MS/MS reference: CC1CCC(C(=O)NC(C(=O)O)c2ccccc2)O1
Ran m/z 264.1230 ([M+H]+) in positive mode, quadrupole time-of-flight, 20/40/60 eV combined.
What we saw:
# high (above 30% of base peak)
85.066 [C5H9O+], 106.066 [C7H8N+], 135.045 [C8H7O2+]
# mid (5-30%)
77.040 [C6H5+], 79.056 [C6H7+], 107.050 [C7H7O+], 152.072 [C8H10NO2+], 218.119 [C13H16NO2+]
Collision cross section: 158.5
